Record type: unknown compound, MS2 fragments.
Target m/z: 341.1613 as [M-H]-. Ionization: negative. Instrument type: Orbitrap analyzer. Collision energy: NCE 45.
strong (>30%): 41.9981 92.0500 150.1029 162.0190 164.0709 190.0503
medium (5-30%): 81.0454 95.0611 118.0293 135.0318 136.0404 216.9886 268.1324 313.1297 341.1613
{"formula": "C18H22N4O3", "smiles": "CCOC(=O)c1ccc(NC(=O)N2CCC(c3cnn(C)c3)C2)cc1"}
